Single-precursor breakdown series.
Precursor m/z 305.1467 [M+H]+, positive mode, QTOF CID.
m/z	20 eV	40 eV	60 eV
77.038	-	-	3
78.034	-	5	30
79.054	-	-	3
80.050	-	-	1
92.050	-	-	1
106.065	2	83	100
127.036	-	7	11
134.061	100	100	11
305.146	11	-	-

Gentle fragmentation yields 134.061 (C8H8NO+) as the main ion, while stronger fragmentation makes 106.065 (C7H8N+) the main ion.
{"fragments": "134.061 C8H8NO+, 127.036 C7H5F2+, 106.065 C7H8N+, 78.034 C5H4N+", "formula": "C17H18F2N2O", "smiles": "CC(CNC(=O)CCc1ccccn1)c1ccc(F)c(F)c1", "name": "N-[2-(3,4-difluorophenyl)propyl]-3-(pyridin-2-yl)propanamide"}
